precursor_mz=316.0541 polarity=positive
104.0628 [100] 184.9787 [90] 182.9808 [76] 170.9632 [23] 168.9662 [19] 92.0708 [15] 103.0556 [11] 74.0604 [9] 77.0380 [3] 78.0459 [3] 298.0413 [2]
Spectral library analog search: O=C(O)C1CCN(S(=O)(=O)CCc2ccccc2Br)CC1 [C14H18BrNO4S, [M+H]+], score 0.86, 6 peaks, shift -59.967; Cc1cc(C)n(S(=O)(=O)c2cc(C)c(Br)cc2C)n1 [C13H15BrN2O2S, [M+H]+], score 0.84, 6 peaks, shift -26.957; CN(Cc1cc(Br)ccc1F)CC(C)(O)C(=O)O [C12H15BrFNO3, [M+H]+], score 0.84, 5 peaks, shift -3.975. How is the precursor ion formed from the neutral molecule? [M+H]+. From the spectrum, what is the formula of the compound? C13H18BrNO3. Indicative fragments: 77.0380 = phenyl. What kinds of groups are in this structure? amide, alcohol, benzene ring, aryl bromide. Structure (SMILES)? CC(CC(=O)NC(CO)CO)c1ccccc1Br. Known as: 3-(2-bromophenyl)-N-(1,3-dihydroxypropan-2-yl)butanamide. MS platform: Bruker timsTOF Pro 2. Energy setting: 40 eV. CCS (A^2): 157.6.
